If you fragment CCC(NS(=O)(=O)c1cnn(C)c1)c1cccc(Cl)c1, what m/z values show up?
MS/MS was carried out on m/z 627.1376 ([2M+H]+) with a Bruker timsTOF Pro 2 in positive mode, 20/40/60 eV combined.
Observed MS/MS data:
strong (>30%): 314.073 162.034
medium (5-30%): 173.034 83.060 129.071
weak (<5%): 144.061 105.036
